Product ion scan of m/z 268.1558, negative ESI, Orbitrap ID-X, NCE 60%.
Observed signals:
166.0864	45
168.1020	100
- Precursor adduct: [M-H]-
- Anyone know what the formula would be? C14H23NO4
- What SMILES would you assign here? CC(C)(C)OC(=O)N1CCC2(CC1)CC(C(=O)O)C2
